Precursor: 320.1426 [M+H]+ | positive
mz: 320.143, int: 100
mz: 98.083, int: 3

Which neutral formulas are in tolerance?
C16H21N3O2S (-0.4 ppm), C24H17N (-2.4 ppm), C11H24F3N3S2 (-3.3 ppm); 23 CHNOPSFCl formulas within 5 ppm
What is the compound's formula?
C16H21N3O2S
Can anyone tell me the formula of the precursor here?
C16H22N3O2S+
SMILES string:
N#Cc1cccc(CN2CCCN(S(=O)(=O)C3CC3)CC2)c1
MS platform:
Orbitrap ID-X
Collision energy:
20% (normalized)
